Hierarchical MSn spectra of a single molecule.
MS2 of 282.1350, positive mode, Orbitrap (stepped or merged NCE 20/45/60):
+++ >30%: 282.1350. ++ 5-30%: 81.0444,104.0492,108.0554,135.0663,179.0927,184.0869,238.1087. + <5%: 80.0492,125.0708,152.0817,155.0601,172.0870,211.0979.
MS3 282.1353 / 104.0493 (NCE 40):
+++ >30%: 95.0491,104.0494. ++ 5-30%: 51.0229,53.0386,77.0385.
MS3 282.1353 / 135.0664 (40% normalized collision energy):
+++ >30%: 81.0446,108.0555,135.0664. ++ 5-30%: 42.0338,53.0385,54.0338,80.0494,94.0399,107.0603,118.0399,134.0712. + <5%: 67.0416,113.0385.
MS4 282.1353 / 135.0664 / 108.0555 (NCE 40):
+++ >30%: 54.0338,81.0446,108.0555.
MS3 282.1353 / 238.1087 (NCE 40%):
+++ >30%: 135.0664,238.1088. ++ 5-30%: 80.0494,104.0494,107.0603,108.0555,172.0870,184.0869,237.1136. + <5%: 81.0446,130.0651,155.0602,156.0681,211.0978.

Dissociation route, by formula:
C15H16N5O+, minus C2H4O gives C13H12N5+
1. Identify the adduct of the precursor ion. [M+H]+
2. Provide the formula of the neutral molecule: C15H15N5O
3. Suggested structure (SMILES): c1c(Nc2ccnc(-c3ccccc3)n2)cnn1CCO
